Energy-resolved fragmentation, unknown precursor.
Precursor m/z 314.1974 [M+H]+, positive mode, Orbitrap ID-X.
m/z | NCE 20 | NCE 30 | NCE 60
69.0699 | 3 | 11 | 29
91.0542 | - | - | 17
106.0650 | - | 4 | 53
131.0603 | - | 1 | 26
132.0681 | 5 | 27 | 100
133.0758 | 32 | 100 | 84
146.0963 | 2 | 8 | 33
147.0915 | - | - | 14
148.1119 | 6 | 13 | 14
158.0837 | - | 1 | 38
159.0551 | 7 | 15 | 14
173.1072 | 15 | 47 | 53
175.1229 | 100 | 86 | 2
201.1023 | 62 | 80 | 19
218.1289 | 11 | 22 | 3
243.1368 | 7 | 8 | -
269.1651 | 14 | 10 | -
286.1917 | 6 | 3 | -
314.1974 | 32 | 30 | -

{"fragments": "91.0542 C7H7+; 69.0699 C5H9+", "formula": "C17H23N5O", "smiles": "CC(C)c1ccc(-n2nnc(C(=O)NC3CCCC3)c2N)cc1"}
